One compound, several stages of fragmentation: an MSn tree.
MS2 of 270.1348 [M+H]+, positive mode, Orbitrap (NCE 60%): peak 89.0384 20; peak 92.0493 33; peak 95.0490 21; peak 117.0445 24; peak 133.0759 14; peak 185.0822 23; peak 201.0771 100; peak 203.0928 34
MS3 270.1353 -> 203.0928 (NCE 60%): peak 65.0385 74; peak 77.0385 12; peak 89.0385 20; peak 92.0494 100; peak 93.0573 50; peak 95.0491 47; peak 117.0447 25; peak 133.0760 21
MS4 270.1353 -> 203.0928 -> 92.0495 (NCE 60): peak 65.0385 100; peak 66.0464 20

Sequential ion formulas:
C14H16N5O+ -(C4H5N)-> C10H11N4O+
formula	C14H15N5O
smiles	Cc1nc(NC(=O)C(C)(C)C#N)nn1-c1ccccc1
